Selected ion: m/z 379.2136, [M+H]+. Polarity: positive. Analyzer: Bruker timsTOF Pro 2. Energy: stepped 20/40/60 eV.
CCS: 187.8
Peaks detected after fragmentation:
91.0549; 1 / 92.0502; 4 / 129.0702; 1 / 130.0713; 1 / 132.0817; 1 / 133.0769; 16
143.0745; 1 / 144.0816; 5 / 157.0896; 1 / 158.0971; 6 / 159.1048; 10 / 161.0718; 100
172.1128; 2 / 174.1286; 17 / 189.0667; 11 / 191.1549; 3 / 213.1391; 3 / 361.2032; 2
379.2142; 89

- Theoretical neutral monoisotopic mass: 378.2056
- Parent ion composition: C22H27N4O2+
- Assigned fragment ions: 189.0667 C10H9N2O2+; 174.1286 C12H16N+; 161.0718 C9H9N2O+; 159.1048 C11H13N+; 158.0971 C11H12N+; 144.0816 C10H10N+; 133.0769 C8H9N2+; 92.0502 C6H6N+
- Neutral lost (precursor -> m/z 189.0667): C12H18N2
- What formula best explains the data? C22H26N4O2
- how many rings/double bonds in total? 12
- Enter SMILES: CN(C)c1cccc(C2CCCN2C(=O)Cn2c(=O)n(C)c3ccccc32)c1
- Identity: 1-(2-{2-[3-(dimethylamino)phenyl]pyrrolidin-1-yl}-2-oxoethyl)-3-methyl-2,3-dihydro-1H-1,3-benzodiazol-2-one
